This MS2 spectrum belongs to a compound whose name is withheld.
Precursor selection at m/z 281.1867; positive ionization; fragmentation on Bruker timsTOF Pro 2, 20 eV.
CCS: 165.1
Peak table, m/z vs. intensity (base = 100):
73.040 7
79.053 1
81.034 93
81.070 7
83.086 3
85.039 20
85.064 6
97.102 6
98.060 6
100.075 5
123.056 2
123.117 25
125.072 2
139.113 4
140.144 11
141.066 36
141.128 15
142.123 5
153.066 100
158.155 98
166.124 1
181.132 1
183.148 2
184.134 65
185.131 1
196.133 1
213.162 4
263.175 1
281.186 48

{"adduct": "[M+H]+", "formula": "C15H24N2O3", "smiles": "CC(C)(C)C1OCCC1CNC(=O)NCc1ccco1", "name": "3-{[(2S,3R)-2-tert-butyloxolan-3-yl]methyl}-1-[(furan-2-yl)methyl]urea"}
